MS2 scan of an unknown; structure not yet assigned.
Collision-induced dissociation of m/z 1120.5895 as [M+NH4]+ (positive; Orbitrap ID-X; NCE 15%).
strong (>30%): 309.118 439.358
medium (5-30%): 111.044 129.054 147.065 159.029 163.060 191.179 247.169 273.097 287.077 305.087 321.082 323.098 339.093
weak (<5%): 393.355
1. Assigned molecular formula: C54H86O23
2. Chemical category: Lipids and lipid-like molecules > Prenol lipids > Terpene glycosides
3. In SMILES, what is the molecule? CC1OC(OC2C(C(=O)O)OC(OC3CCC4(C)C(CCC5(C)C4CC=C4C6CC(C)(C)CCC6(C(=O)OC6OC(CO)C(O)C(O)C6O)CCC45C)C3(C)C)C(OC3OC(CO)C(O)C(O)C3O)C2O)C(O)C(O)C1O
4. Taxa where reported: Schefflera arboricola
